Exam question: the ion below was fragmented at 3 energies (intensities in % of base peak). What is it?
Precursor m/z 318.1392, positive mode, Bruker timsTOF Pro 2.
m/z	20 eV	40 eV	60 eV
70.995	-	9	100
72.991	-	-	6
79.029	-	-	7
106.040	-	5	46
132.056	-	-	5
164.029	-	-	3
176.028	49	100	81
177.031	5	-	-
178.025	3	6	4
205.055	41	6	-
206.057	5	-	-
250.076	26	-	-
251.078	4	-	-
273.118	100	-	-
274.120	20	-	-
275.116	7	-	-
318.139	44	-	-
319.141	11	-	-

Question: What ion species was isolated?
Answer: [M+H]+
Question: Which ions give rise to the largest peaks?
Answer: 273.118 C14H17N4S+; 250.076 C10H12N5OS+; 205.055 C9H9N4S+; 176.028 C8H6N3S+
Question: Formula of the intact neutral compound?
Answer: C15H19N5OS
Question: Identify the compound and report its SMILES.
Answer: NC(=O)CN(Cc1csc(-c2ncccn2)n1)C1CCCC1
